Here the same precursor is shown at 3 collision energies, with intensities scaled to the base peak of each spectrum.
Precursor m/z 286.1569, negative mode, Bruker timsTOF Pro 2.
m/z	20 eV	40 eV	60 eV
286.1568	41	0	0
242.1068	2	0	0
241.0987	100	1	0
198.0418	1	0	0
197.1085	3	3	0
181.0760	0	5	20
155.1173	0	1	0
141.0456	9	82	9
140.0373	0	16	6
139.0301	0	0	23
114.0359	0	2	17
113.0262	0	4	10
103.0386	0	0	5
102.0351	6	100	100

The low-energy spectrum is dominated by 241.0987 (C14H13N2O2-), the high-energy spectrum by 102.0351 (C7H4N-).
{"adduct": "[M-H]-", "fragments": "241.0987 C14H13N2O2-, 181.0760 C12H9N2-, 141.0456 C9H5N2-, 140.0373 C9H4N2-, 139.0301 C9H3N2-, 114.0359 C8H4N-, 113.0262 C8H3N-, 102.0351 C7H4N-", "formula": "C16H21N3O2", "smiles": "CC(C)CC(NC(=O)c1ccc(C#N)cc1)C(=O)N(C)C"}
